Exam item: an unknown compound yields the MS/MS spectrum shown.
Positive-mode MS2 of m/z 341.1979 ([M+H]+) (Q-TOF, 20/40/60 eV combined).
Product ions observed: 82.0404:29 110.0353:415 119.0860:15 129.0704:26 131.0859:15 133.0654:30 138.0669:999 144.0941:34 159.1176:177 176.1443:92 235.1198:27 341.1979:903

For [M+H]+ the neutral molecule weighs 341.1979 - 1.0073 = 340.1906.
The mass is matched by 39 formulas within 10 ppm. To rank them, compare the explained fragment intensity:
C16H25FN4O3 -1.3 ppm, 100%
C19H24N4O2 +2.1 ppm, 100%
C16H28N4O2S -7.9 ppm, 100%
C12H21FN10O +6.6 ppm, 99%
Tied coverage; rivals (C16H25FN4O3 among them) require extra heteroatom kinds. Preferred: C19H24N4O2, +2.1 ppm, RDBE 10.
Main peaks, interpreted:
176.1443 C12H18N+, loss of C7H7N3O2
159.1176 C12H15+, loss of C7H10N4O2
144.0941 C11H12+, loss of C8H13N4O2
138.0669 C6H8N3O+, loss of C13H17NO
110.0353 C4H4N3O+, loss of C15H21NO
Observed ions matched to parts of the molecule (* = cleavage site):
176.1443 *N1CCCC1c1cccc(C)c1C
159.1176 *CCCC(*)c1cccc(C)c1C
144.0941 *CCC(*)c1cccc(C)c1C
138.0669 *C(=O)Nc1cnn(CC)c1
It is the C19H24N4O2 compound drawn as N1(C(=O)C(=O)Nc2cnn(CC)c2)CCCC1c1cccc(C)c1C.
Some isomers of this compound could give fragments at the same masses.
